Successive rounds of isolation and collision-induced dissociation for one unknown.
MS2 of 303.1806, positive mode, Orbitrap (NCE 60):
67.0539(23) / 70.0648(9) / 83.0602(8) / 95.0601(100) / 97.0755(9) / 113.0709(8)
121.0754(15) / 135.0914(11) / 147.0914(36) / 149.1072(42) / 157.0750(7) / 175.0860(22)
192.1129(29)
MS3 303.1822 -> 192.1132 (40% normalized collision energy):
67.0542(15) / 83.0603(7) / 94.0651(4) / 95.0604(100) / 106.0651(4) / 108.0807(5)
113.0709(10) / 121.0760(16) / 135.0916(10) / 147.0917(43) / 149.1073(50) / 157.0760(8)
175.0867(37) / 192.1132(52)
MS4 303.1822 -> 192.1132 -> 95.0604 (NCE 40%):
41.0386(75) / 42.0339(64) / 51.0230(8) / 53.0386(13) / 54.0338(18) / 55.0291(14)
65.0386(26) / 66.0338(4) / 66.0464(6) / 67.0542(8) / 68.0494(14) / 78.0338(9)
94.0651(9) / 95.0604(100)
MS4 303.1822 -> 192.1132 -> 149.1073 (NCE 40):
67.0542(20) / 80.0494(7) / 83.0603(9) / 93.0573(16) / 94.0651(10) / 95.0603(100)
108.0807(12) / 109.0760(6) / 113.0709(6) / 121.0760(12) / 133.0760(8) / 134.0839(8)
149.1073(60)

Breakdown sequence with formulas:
C16H23N4O2+ -(C6H9NO)-> C10H14N3O+ -(C5H7NO)-> C5H7N2+
C16H23N4O2+ -(C6H9NO)-> C10H14N3O+ -(CHNO)-> C9H13N2+
{"adduct": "[M+H]+", "formula": "C16H22N4O2", "smiles": "Cc1cc(C2CCCN(C(=O)NCCc3ccco3)C2)n[nH]1"}
